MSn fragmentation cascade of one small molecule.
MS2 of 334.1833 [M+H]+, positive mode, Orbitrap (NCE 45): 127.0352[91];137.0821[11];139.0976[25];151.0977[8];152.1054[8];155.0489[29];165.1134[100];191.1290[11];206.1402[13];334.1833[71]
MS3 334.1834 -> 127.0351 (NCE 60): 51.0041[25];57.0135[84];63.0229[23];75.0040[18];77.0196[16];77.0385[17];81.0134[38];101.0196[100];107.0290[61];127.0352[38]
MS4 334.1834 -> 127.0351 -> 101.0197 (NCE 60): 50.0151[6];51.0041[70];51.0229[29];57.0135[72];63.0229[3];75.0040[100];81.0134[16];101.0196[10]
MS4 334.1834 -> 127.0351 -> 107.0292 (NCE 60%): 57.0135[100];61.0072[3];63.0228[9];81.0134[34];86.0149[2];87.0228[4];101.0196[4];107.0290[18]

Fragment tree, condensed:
C17H22F2N5+ -(C10H17N5)-> C7H5F2+ -(C2H2)-> C5H3F2+
C17H22F2N5+ -(C10H17N5)-> C7H5F2+ -(FH)-> C7H4F+
1. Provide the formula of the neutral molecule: C17H21F2N5
2. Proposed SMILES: CCNc1nccc(N2CCN(Cc3ccc(F)cc3F)CC2)n1
